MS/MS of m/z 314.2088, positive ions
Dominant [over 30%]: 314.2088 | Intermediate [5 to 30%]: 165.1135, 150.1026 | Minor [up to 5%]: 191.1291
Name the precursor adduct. [M+H]+. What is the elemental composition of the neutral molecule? C16H23N7. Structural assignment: CCc1cc(N2CCN(c3ccc(N(C)C)nn3)CC2)ncn1. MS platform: Orbitrap ID-X. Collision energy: NCE 20%.
